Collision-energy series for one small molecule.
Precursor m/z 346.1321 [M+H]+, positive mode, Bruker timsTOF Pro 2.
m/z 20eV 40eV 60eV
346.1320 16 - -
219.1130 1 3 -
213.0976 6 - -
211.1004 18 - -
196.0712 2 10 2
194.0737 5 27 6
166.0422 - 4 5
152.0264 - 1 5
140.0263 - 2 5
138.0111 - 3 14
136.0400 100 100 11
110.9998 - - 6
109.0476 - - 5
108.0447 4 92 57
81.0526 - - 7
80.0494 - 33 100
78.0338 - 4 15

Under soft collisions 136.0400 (C7H6NO2+) leads; under hard collisions 80.0494 (C5H6N+) leads.
Question: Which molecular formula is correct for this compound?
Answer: C18H20ClN3O2
Question: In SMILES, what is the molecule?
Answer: C1CCN(c2ccccc2Cl)CC1NC(=O)Cn1ccccc1=O
